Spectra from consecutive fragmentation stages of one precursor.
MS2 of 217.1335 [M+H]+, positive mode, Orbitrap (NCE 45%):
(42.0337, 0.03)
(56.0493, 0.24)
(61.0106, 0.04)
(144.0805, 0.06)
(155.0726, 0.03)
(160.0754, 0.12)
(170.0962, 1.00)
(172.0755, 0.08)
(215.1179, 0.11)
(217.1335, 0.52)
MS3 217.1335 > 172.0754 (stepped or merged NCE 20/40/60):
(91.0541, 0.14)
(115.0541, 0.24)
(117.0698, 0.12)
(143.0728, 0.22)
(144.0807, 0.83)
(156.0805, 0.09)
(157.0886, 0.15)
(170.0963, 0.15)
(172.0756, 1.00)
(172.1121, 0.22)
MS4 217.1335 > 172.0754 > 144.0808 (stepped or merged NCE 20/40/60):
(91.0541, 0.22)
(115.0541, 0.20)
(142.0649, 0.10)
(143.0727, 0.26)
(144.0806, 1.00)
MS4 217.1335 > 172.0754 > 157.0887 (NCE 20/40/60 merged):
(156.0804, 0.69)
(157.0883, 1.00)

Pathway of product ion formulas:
C13H17N2O+ -(C2H7N)-> C11H10NO+ -(CO)-> C10H10N+
Assigned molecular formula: C13H16N2O. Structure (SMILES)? Cc1ccc2c(c1)NC(=O)C21CCNCC1. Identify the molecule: 6-Methylspiro[indoline-3,4'-piperidin]-2-one.
